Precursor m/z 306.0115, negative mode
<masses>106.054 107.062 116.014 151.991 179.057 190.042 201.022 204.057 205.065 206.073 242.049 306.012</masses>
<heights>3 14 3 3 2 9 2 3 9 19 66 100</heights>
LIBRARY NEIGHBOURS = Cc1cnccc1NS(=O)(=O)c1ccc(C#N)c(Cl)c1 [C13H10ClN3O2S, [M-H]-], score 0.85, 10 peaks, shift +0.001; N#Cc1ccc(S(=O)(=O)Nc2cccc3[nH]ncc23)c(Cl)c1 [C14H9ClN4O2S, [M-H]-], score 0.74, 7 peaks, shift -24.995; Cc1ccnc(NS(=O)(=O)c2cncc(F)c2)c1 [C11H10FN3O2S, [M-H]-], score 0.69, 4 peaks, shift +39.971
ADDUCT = [M-H]-
CANDIDATE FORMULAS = C13H7ClF5N (+0.2 ppm), C13H10ClN3O2S (+1.8 ppm), C11H9N5O2S2 (-3.2 ppm), C11H15ClNO3PS (-3.6 ppm), C10H14Cl2F3NS (+3.8 ppm); 69 CHNOPSFCl formulas within 10 ppm
FORMULA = C13H10ClN3O2S
GROUPS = nitrile, sulfonamide, benzene ring, pyridine, aryl chloride
SMILES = Cc1cc(NS(=O)(=O)c2ccc(C#N)c(Cl)c2)ccn1
INSTRUMENT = Bruker timsTOF Pro 2
COLLISION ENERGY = stepped 20/40/60 eV
CCS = 165.0
